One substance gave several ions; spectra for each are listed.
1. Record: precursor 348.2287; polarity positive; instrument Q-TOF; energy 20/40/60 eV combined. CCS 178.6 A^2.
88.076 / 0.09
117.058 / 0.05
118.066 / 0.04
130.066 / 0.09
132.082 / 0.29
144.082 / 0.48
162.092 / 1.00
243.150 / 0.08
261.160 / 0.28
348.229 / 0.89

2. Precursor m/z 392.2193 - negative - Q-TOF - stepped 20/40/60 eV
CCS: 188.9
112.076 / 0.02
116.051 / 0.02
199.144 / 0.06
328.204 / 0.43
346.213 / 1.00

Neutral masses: 347.2214 from 348.2287 as [M+H]+, 347.2211 from 392.2193 as [M+HCOO]-.
{"formula": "C19H29N3O3", "fragments": "from the [M+HCOO]- precursor, 346.213 C19H28N3O3-; 328.204 C19H26N3O2-; 199.144 C10H19N2O2-", "smiles": "CC(C)(CNC(=O)CN1CC(O)Cc2ccccc21)N1CCOCC1"}
